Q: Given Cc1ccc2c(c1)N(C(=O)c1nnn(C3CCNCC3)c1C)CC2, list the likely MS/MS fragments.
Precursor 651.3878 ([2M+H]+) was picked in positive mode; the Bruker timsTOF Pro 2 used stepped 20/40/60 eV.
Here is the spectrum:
ProductMz;Rel. Int. (%)
82.066;4
84.082;7
172.113;2
187.124;5
189.140;3
215.119;12
243.124;8
270.196;2
298.191;2
326.198;100
Ion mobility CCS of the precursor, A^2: 270.9
